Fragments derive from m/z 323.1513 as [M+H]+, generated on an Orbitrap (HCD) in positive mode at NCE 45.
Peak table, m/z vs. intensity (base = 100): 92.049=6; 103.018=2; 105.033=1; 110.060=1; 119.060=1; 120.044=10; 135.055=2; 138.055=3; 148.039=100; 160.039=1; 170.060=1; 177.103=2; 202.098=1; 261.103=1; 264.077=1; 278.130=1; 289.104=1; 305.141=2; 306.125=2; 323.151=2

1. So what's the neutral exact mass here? 322.1430
2. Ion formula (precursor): C18H19N4O2+
3. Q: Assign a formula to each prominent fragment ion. 148.039 C8H6NO2+, 120.044 C7H6NO+, 92.049 C6H6N+
4. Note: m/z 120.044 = C7H6NO+
5. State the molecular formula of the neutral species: C18H18N4O2
6. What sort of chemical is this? Benzimidazoles
7. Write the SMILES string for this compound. c1(C(=O)Nc2nc3ccccc3n2CCC)cccc(C(N)=O)c1
8. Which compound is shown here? Takinib
